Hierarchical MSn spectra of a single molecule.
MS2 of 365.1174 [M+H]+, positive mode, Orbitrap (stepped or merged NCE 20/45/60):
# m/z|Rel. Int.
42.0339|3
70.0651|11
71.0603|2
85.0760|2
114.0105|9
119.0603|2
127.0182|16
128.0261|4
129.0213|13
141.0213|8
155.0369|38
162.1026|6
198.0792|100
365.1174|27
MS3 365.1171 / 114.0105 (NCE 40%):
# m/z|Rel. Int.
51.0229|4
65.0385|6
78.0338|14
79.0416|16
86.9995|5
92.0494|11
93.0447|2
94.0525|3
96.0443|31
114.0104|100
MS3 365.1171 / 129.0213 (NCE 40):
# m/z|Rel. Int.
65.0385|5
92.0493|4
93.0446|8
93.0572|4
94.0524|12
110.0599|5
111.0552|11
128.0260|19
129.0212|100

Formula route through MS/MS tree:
C17H19ClFN4O2+, minus C12H14FN3O2 gives C5H5ClN+
C17H19ClFN4O2+, minus C12H13FN2O2 gives C5H6ClN2+
Formula: C17H18ClFN4O2
Smiles: COc1ccc(NC(=O)N2CCN(c3ccncc3Cl)CC2)cc1F
